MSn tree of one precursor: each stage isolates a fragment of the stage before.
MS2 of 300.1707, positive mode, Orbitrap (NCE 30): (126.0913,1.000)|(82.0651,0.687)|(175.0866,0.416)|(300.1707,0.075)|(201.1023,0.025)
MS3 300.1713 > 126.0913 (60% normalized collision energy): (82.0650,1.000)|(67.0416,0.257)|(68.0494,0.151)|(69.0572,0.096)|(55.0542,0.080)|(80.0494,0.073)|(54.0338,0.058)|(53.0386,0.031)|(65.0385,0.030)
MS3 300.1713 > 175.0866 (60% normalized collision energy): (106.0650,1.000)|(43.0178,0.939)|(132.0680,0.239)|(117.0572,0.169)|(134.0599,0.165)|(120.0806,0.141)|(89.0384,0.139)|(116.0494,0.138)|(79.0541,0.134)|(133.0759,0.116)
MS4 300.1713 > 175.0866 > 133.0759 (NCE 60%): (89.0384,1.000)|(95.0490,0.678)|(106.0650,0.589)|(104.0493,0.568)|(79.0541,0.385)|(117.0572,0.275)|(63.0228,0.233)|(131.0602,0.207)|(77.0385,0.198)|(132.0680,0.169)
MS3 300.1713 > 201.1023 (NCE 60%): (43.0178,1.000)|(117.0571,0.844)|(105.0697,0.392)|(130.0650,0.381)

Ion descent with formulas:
C17H22N3O2+ -(C10H10N2O)-> C7H12NO+
C17H22N3O2+ -(C7H11NO)-> C10H11N2O+ -(C2H2O)-> C8H9N2+
C17H22N3O2+ -(C5H9NO)-> C12H13N2O+
Q: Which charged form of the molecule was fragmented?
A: [M+H]+
Q: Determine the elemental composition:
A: C17H21N3O2
Q: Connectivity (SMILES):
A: Cc1ncc(-c2ccc(NC(=O)CCC3CCNC3)cc2)o1
